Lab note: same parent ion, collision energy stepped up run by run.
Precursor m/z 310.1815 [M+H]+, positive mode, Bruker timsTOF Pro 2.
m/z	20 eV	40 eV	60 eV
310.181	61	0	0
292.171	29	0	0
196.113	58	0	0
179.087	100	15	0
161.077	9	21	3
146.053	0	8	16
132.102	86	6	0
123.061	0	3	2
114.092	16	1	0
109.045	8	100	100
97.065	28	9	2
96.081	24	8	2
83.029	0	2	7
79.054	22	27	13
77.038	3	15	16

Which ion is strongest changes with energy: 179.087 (C11H12FO+) at the low end, 109.045 (C7H6F+) at the high end.
{"fragments": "292.171 C17H23FNO2+; 196.113 C11H15FNO+; 179.087 C11H12FO+; 161.077 C11H10F+; 146.053 C10H7F+; 132.102 C6H14NO2+; 114.092 C6H12NO+; 109.045 C7H6F+", "formula": "C17H24FNO3", "smiles": "CC(CC(=O)NC1CC(CO)(CO)C1)Cc1cccc(F)c1"}
